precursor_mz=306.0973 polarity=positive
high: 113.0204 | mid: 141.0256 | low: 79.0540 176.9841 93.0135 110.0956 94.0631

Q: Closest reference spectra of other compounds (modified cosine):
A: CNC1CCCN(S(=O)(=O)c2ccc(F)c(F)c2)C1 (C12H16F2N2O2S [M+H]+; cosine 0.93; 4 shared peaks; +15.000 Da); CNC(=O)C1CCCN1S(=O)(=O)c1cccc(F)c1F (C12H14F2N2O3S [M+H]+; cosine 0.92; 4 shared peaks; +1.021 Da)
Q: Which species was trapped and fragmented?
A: [M+H]+
Q: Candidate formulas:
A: C11H11F4N5O (+0.2 ppm), C7H17ClFN5O5 (-0.7 ppm), C13H17F2NO3S (+1.0 ppm), C9H19ClF2N3O2P (+9.4 ppm); 46 CHNOPSFCl formulas within 10 ppm
Q: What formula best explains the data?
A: C13H17F2NO3S
Q: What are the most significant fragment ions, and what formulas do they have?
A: 113.0204 C6H3F2+
Q: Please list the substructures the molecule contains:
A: alcohol; sulfonamide; benzene ring; piperidine; aryl fluoride
Q: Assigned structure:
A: CC(O)C1CCCN(S(=O)(=O)c2cc(F)cc(F)c2)C1
Q: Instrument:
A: Bruker timsTOF Pro 2
Q: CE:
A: 60 eV
Q: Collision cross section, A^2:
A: 158.2
